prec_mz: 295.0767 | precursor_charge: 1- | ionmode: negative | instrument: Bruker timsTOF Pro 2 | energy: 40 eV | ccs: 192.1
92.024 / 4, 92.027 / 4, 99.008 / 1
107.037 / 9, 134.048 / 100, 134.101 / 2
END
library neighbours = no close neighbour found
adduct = [M-H]-
neutral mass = 296.0844
formula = C14H12N6S
smiles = c1ccc2sc(CCNc3ncnc4nc[nH]c34)nc2c1
